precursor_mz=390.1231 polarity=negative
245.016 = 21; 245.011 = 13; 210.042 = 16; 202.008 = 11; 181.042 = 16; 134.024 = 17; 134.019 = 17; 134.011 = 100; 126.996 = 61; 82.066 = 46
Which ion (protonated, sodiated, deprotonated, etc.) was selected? [M-H]-. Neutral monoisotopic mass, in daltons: 391.1299. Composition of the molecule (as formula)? C19H22ClN3O4. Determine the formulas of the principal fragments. 245.011 C12H6ClN2O2-; 202.008 C11H5ClNO-; 126.996 C6H4ClO-; 82.066 C5H8N-. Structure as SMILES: O=C(Nc1ccnc(Oc2ccccc2Cl)c1)N1CCCC(OCCO)C1. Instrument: Bruker timsTOF Pro 2. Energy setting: 60 eV. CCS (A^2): 200.2.
